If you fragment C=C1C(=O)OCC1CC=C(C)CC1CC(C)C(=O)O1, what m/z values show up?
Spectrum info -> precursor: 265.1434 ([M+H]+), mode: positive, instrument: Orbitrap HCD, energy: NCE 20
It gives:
(105.070, 9)|(119.086, 30)|(121.101, 28)|(131.086, 8)|(133.101, 14)|(145.101, 16)|(147.117, 24)|(149.096, 9)|(173.097, 12)|(173.133, 48)|(175.149, 13)|(177.091, 17)|(183.117, 16)|(191.107, 8)|(201.128, 63)|(217.123, 18)|(219.139, 96)|(229.123, 49)|(247.133, 72)|(265.144, 100)
